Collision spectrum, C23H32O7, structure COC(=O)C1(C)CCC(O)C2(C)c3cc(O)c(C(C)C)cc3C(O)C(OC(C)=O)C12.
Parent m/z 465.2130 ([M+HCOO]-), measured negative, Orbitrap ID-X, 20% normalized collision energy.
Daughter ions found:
MAJOR, 30-100%: 359.185; 419.206. MINOR, 0-5%: 341.174.
